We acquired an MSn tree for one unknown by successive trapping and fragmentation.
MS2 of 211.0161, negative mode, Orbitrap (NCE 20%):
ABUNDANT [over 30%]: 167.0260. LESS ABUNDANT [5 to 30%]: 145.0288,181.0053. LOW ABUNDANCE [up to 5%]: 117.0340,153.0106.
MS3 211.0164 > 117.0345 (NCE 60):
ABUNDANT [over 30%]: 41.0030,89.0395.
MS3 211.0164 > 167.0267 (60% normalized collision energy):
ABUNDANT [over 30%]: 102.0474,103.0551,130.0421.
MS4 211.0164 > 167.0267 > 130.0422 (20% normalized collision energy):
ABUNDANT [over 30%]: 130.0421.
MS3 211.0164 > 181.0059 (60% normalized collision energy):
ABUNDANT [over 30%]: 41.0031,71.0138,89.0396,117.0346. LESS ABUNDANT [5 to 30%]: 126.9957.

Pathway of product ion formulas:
C10H8ClO3- -(C2H3ClO2)-> C8H5O-
C10H8ClO3- -(CO2)-> C9H8ClO- -(ClH2)-> C9H6O-
C10H8ClO3- -(CH2O)-> C9H6ClO2-
{"adduct": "[M-H]-", "formula": "C10H9ClO3", "smiles": "c12cccc(Cl)c1OCCC2C(=O)O"}
